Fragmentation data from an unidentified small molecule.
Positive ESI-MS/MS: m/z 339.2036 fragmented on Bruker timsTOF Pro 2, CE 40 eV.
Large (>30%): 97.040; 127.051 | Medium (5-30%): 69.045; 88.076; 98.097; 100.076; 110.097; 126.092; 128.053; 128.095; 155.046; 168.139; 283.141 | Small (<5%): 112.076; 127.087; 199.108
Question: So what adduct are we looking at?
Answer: [M+H]+
Question: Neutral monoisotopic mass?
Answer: 338.1954
Question: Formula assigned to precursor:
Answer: C16H27N4O4+
Question: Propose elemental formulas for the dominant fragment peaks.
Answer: 127.051 C5H7N2O2+; 98.097 C6H12N+; 97.040 C4H5N2O+
Question: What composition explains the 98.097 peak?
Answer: C6H12N+
Question: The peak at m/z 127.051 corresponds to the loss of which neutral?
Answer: C11H20N2O2
Question: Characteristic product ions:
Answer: 100.076 = methylene-morpholinium
Question: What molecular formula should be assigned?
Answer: C16H26N4O4
Question: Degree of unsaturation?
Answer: 6
Question: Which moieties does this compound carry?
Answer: amide, tertiary amine, morpholine, pyrrolidine
Question: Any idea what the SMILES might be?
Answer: CCC1CN(C(=O)COCc2nc(C)no2)CC1N1CCOCC1
